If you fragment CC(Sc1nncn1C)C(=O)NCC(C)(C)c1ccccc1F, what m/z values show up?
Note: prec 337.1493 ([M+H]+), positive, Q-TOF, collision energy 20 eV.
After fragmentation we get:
142.0440 / 3; 170.0391 / 100 (C6H8N3OS+); 172.0347 / 5; 194.1346 / 6 (C12H17FN+); 337.1496 / 32 (C16H22FN4OS+)
